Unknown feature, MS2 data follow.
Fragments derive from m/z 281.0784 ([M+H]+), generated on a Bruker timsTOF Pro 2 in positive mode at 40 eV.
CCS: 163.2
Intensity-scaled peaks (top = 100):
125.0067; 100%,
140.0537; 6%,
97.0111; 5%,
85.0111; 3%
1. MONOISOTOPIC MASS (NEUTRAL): 280.0704
2. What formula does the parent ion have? C13H17N2OS2+
3. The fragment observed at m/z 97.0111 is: C5H5S+
4. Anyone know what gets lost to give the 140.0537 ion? C6H7NOS
5. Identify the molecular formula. C13H16N2OS2
6. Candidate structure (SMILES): N(CCc1csc(CC)n1)C(=O)c1ccc(C)s1
